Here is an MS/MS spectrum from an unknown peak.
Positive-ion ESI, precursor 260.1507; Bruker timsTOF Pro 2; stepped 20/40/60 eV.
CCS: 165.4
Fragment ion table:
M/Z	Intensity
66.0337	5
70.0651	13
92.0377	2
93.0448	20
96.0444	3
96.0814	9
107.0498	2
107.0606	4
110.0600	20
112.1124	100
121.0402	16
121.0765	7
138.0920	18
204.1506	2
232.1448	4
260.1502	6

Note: [M+H]+ assumed; M = 260.1507 - 1.0073 = 259.1434 Da.
The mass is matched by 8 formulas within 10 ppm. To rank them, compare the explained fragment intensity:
C13H17N5O +0.4 ppm, 100%
C10H18FN5O2 -4.0 ppm, 91%
C11H22N3O2P -5.9 ppm, 90%
C12H21NO5 +5.6 ppm, 74%
C12H22ClN3O -6.6 ppm, 74%
On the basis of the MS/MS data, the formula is C13H17N5O (+0.4 ppm; 8 rings and double bonds).
Assign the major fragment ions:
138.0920 C8H12NO+, loss of C5H6N4
112.1124 C7H14N+, loss of C6H4N4O
110.0600 C6H8NO+, loss of C7H10N4
96.0814 C6H10N+, loss of C7H8N4O
70.0651 C4H8N+, loss of C9H10N4O
66.0337 C4H4N+, loss of C9H14N4O
The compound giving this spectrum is 2,4-dimethyl-1-{[1,2,3,4]tetrazolo[1,5-a]pyridine-6-carbonyl}piperidine, C13H17N5O, SMILES CC1CCN(C(=O)c2ccc3nnnn3c2)C(C)C1.
